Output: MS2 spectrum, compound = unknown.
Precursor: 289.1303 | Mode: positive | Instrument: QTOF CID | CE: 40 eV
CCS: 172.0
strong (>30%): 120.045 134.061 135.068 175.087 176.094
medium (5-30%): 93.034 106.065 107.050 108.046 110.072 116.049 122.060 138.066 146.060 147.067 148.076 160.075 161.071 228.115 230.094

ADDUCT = [M+H]+
FORMULA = C14H16N4O3
GROUPS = amide; phenol; aniline nitrogen; benzene ring; piperazine
SMILES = Cc1nc(C(=O)N2CCN(c3ccc(O)cc3)CC2)no1
